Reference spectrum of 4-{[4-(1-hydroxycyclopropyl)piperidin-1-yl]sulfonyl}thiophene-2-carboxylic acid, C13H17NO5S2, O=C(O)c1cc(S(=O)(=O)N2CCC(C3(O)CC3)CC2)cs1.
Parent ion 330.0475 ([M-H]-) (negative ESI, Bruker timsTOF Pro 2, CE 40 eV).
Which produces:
161.969:100[C4H4NO2S2-] 82.996:13[C4H3S-] 82.999:12 138.092:11[C8H12NO-] 165.026:9 162.967:8 77.965:8[NO2S-] 146.957:7[C4H3O2S2-] 223.095:2
